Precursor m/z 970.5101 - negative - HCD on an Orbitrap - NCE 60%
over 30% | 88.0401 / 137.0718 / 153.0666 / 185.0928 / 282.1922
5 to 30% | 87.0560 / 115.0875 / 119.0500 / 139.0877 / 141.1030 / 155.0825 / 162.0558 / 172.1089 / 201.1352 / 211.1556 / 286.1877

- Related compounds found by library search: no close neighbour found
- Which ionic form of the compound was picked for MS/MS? [M+HCOO]-
- Give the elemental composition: C43H67N13O10
- Major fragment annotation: 185.0928 C8H13N2O3-; 155.0825 C7H11N2O2-; 141.1030 C7H13N2O-; 139.0877 C7H11N2O-; 137.0718 C7H9N2O-; 88.0401 C3H6NO2-; 87.0560 C3H7N2O-
- rdbe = 17
- What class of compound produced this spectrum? Polypeptides
- Connectivity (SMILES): CCC(C)C(NC(=O)C(Cc1ccc(O)cc1)NC(=O)C(NC(=O)C(CCCN=C(N)N)NC(=O)CNC)C(C)C)C(=O)NC(Cc1cnc[nH]1)C(=O)N1CCCC1C(=O)NC(C)C(=O)O
